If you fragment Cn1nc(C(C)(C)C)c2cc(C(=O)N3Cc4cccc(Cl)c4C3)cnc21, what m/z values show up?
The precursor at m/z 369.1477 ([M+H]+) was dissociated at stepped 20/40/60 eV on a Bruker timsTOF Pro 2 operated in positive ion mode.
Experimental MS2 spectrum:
strong (>30%): 173.095 216.114 [C12H14N3O+] 218.129 [C12H16N3O+] 369.149 [C20H22ClN4O+]
medium (5-30%): 117.058 [C8H7N+] 152.027 [C8H7ClN+] 162.067 [C8H8N3O+] 180.022 [C9H7ClNO+]
Collision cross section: 196.7
